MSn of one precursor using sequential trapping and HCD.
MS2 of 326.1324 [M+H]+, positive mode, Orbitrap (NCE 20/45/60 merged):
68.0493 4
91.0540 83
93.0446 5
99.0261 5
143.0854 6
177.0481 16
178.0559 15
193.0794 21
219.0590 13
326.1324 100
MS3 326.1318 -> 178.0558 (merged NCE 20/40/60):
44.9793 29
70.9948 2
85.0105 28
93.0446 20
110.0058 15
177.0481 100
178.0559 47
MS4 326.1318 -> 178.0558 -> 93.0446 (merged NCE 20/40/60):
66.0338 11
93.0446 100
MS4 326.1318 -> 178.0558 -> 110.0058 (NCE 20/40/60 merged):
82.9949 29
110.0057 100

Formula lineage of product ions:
C18H20N3OS+ -(C9H10NO)-> C9H10N2S+
Formula	C18H19N3OS
Smiles	CC(C)c1nc(-n2cccc2)sc1C(=O)NCc1ccccc1
Name	N-BENZYL-4-(PROPAN-2-YL)-2-(1H-PYRROL-1-YL)-1,3-THIAZOLE-5-CARBOXAMIDE
